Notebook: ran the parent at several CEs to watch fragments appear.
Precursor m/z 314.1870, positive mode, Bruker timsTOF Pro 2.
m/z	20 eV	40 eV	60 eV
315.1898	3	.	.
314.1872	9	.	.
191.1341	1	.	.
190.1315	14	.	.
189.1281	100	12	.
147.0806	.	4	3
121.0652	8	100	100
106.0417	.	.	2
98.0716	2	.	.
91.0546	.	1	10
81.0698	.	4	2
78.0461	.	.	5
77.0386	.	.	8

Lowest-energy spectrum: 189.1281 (C13H17O+) on top. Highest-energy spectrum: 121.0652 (C8H9O+) on top.
adduct	[M+H]+
formula	C18H23N3O2
smiles	COc1ccc(C2(C(=O)NCc3cc[nH]n3)CCCCC2)cc1
name	1-(4-methoxyphenyl)-N-[(1H-pyrazol-3-yl)methyl]cyclohexane-1-carboxamide
